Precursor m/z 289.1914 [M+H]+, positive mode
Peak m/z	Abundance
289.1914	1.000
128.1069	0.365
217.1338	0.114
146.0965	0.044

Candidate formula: C17H24N2O2
The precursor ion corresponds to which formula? C17H25N2O2+
Note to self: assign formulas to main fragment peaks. 217.1338 C13H17N2O+, 146.0965 C10H12N+, 128.1069 C7H14NO+
Suggested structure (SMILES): CC1(C)COCCN1CC(=O)Nc1ccc2c(c1)CCC2
MS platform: Orbitrap ID-X
Energy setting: NCE 20
